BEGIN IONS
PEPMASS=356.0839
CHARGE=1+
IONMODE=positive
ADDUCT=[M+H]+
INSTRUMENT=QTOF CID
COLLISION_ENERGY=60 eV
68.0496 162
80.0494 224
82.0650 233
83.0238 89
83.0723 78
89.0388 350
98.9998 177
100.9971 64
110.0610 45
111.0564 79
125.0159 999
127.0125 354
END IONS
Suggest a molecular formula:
C15H18ClN3O3S
Connectivity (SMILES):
Cc1noc(C2CCCN(S(=O)(=O)c3cccc(Cl)c3C)C2)n1
